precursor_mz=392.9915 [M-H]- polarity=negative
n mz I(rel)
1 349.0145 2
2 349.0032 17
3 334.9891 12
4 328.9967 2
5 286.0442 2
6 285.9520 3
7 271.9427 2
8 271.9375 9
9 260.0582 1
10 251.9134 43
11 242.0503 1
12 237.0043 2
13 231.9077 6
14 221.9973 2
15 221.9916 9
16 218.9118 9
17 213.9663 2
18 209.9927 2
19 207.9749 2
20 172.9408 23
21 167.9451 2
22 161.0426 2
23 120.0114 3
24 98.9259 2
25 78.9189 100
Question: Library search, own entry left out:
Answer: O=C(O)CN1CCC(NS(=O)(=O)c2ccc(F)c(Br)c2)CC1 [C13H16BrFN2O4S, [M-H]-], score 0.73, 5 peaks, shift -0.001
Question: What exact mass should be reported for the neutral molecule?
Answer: 393.9998
Question: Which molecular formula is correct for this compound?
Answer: C13H16BrFN2O4S
Question: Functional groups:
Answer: carboxylic acid, tertiary amine, sulfonamide, benzene ring, piperidine, aryl fluoride, aryl bromide
Question: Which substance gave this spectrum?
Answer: 2-[4-(5-bromo-2-fluorobenzenesulfonamido)piperidin-1-yl]acetic acid
Question: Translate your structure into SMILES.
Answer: O=C(O)CN1CCC(NS(=O)(=O)c2cc(Br)ccc2F)CC1
Question: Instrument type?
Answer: Bruker timsTOF Pro 2
Question: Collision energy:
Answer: 40 eV
Question: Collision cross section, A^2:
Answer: 178.7
